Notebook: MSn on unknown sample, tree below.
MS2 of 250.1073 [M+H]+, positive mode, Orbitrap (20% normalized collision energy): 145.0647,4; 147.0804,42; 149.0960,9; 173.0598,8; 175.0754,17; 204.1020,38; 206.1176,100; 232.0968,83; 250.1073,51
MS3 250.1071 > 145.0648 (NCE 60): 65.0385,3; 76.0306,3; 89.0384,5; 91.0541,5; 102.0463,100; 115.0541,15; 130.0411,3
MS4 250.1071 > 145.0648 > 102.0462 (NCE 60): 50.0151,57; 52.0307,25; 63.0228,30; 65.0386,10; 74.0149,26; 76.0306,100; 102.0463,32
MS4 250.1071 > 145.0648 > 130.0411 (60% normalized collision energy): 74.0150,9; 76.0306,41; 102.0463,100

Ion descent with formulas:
C13H16NO4+ -(C3H7NO3)-> C10H9O+ -(C2H3O)-> C8H6+
C13H16NO4+ -(C3H7NO3)-> C10H9O+ -(CH3)-> C9H6O+
Formula	C13H15NO4
Name	2-(4-methoxyphenyl)-1-methyl-5-oxopyrrolidine-3-carboxylic acid
Smiles	COc1ccc(C2C(C(=O)O)CC(=O)N2C)cc1
